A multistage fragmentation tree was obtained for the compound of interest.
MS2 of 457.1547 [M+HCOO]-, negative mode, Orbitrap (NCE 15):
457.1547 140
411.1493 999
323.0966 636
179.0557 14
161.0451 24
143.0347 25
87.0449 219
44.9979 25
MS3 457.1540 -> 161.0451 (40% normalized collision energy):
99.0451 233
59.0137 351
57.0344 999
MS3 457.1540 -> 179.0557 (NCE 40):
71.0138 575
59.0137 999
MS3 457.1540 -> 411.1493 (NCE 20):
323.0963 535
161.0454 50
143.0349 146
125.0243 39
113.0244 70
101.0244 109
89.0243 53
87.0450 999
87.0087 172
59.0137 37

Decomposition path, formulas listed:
C17H29O14- -(C11H20O9)-> C6H9O5-
C17H29O14- -(C11H18O8)-> C6H11O6-
C17H29O14- -(CH2O2)-> C16H27O12-
1. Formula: C16H28O12
2. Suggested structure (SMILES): CC(C)C(=O)OC1C(O)C(CO)OC(OC2OC(CO)C(O)C(O)C2O)C1O
